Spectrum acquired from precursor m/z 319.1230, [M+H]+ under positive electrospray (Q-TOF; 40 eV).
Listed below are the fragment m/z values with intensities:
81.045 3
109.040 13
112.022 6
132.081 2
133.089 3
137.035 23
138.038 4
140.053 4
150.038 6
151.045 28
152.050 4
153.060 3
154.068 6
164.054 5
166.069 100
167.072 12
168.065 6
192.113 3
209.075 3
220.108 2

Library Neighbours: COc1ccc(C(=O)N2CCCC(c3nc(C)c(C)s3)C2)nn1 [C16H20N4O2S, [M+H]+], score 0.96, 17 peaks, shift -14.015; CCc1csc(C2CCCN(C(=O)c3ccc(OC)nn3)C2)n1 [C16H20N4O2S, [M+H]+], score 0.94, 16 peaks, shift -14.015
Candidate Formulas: C15H18N4O2S (+2.1 ppm), C11H23FO7S (+2.7 ppm), C15H15FN4O3 (+9.1 ppm), C8H23N4O5PS (+9.6 ppm); 59 CHNOPSFCl formulas within 10 ppm
Formula: C15H18N4O2S
Groups: amide, methoxy, piperidine, thiazole
Smiles: COc1ccc(C(=O)N2CCCC(c3nc(C)cs3)C2)nn1
